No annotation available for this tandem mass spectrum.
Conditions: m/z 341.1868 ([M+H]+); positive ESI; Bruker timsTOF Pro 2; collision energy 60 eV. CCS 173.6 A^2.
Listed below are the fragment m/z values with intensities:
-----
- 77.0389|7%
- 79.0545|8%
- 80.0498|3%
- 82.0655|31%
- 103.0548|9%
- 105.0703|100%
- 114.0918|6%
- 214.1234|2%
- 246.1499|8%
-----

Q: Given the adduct [M+H]+, what is the neutral mass? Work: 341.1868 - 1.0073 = 340.1795 Da.
10 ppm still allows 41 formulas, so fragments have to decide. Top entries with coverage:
C13H24N8OS +0.4 ppm, 99%
C17H25FN2O4 -0.9 ppm, 99%
C20H24N2O3 +2.4 ppm, 100%
C14H25N6O2P +5.5 ppm, 100%
C13H21FN8O2 +7.0 ppm, 100%
Parsimony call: C20H24N2O3 (+2.4 ppm, RDBE 10) beats C14H25N6O2P, which covers the fragments equally but needs more heteroatom kinds.
Interpreting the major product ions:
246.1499 C15H20NO2+, loss of C5H5NO
114.0918 C6H12NO+, loss of C14H13NO2
105.0703 C8H9+, loss of C12H16N2O3
103.0548 C8H7+, loss of C12H18N2O3
82.0655 C5H8N+, loss of C15H17NO3
79.0545 C6H7+, loss of C14H18N2O3
77.0389 C6H5+, loss of C14H20N2O3; phenyl
Compound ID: 1-[(2S,4R)-4-methoxy-2-[(pyridin-3-yloxy)methyl]pyrrolidin-1-yl]-2-(2-methylphenyl)ethan-1-one; molecular formula C20H24N2O3; SMILES COC1CC(COc2cccnc2)N(C(=O)Cc2ccccc2C)C1
